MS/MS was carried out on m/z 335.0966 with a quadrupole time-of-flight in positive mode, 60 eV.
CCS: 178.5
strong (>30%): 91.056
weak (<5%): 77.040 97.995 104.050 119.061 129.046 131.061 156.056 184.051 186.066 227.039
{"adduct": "[M+H]+", "formula": "C18H14N4OS", "smiles": "c1cccc(CSc2nc3c(cnn3-c3ccccc3)c(=O)[nH]2)c1"}
